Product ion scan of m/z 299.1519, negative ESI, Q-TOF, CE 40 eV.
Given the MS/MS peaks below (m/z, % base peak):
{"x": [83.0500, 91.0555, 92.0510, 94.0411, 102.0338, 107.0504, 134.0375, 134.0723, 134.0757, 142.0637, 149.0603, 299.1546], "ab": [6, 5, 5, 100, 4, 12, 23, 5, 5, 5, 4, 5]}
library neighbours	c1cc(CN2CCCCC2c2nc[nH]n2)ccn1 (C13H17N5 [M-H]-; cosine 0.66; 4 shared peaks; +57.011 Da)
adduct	[M-H]-
candidate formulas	C9H20N10S (-0.5 ppm), C10H26Cl2N6 (-1.4 ppm), C16H20N4O2 (+1.8 ppm); 26 CHNOPSFCl formulas within 10 ppm
formula	C16H20N4O2
precursor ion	C16H19N4O2-
fragments	107.0504 C7H7O-, 94.0411 C4H4N3-, 91.0555 C7H7-
groups	ester, methoxy, tertiary amine, benzene ring, piperidine
smiles	COC(=O)c1ccc(CN2CCCCC2c2nnc[nH]2)cc1
